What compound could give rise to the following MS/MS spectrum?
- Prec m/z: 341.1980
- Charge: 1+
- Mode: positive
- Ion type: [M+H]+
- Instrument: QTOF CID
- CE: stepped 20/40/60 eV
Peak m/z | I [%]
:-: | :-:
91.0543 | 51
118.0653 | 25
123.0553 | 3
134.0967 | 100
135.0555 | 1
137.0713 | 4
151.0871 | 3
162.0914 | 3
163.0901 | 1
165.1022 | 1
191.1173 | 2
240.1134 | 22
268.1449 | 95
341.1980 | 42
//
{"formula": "C19H24N4O2", "smiles": "CCOc1ncnc2c1CN(C(C(=O)N(C)C)c1ccccc1)CC2"}
